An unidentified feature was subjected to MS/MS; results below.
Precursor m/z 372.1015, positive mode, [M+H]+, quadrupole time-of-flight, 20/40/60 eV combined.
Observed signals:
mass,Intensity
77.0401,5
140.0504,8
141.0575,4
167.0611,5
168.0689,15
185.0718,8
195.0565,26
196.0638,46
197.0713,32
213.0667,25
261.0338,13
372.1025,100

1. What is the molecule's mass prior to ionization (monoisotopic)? 371.0940
2. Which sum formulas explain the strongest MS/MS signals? 261.0338 C12H9N2O3S+, 197.0713 C12H9N2O+, 195.0565 C12H7N2O+
3. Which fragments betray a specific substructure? 77.0401 = phenyl
4. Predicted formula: C18H17N3O4S
5. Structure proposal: O=S(=O)(c1cnc2onc(-c3ccccc3)c2c1)N1CC2(CCOC2)C1
